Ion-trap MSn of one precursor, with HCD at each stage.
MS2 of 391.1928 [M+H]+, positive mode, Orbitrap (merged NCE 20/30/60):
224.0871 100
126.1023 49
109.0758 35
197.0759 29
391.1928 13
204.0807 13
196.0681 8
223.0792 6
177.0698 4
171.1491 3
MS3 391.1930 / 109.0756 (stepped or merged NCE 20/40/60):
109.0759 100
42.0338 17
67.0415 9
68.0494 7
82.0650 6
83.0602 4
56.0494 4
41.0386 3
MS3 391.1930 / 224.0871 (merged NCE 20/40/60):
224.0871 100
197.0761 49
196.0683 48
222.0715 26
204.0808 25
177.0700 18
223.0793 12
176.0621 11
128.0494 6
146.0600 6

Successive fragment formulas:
C23H24FN4O+, minus C17H15FN2O gives C6H9N2+
C23H24FN4O+, minus C8H13N3O gives C15H11FN+
Question: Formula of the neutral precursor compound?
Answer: C23H23FN4O
Question: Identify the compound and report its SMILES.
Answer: c1(F)ccc2[nH]c(-c3ccccc3)c(CCC(=O)NCCc3cnn(C)c3)c2c1
